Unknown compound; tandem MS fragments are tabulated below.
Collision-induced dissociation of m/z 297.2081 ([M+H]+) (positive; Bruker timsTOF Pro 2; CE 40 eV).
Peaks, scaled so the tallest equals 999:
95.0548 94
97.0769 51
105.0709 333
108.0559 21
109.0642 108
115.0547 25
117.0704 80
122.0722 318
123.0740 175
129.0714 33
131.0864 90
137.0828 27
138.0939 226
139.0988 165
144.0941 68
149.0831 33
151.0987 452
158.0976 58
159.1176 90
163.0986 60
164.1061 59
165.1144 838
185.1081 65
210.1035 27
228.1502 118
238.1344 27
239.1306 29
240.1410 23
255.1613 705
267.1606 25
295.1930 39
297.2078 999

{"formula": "C18H24N4", "smiles": "Cc1ccc(C2CC(C)N(c3ccnc(N(C)C)n3)C2)cc1", "name": "N,N-dimethyl-4-[2-methyl-4-(4-methylphenyl)pyrrolidin-1-yl]pyrimidin-2-amine"}
